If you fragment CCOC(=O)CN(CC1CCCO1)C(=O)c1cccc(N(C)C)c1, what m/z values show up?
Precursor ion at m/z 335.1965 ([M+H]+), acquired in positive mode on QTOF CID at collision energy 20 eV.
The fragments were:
peak 120.0810 6 "C8H10N+"
peak 148.0761 100 "C9H10NO+"
peak 261.1605 6 "C15H21N2O2+"
peak 289.1549 4 "C16H21N2O3+"
peak 335.1971 29 "C18H27N2O4+"
CCS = 181.2
